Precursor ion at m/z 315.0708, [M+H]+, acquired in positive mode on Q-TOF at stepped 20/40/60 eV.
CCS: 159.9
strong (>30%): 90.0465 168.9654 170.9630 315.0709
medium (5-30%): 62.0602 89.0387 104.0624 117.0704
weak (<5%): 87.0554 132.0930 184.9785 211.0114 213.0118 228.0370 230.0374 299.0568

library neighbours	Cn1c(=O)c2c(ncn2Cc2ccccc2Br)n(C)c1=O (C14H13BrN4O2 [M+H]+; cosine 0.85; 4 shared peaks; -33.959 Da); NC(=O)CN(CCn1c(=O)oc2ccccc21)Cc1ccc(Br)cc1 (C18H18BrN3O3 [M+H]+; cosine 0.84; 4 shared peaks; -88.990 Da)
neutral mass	314.0630
formula	C13H19BrN2O2
groups	alcohol, urea, benzene ring, aryl bromide
smiles	CC(C)(CNC(=O)NCCO)c1cccc(Br)c1
